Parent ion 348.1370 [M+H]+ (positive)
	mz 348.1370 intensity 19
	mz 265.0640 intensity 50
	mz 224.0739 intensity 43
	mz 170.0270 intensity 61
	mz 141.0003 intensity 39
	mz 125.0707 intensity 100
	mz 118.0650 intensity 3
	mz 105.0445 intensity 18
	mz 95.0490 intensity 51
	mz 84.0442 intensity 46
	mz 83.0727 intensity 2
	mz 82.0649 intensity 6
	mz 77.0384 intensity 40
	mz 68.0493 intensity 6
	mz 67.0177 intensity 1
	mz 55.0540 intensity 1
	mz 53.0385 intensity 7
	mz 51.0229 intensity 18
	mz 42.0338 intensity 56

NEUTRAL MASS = 347.1304
FORMULA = C17H21N3O3S
FRAGMENTS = 170.0270 C7H8NO2S+, 125.0707 C6H9N2O+, 42.0338 C2H4N+
DIAGNOSTIC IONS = 77.0384 = phenyl
SMILES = Cc1cc(OC2CCN(S(=O)(=O)c3ccccc3)CC2)nc(C)n1
INSTRUMENT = Orbitrap ID-X, MSn scans merged into one pseudo-MS2
COLLISION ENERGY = stepped or merged NCE 15/20/40/60
